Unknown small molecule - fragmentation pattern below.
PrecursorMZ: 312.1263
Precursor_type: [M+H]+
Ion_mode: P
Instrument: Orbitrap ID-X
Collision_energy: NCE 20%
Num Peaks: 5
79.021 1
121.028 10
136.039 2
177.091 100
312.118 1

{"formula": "C15H21NO4S", "smiles": "CCCCOc1ccc(C(=O)NC2CCS(=O)(=O)C2)cc1", "name": "4-butoxy-N-(1,1-dioxidotetrahydrothiophen-3-yl)benzamide"}
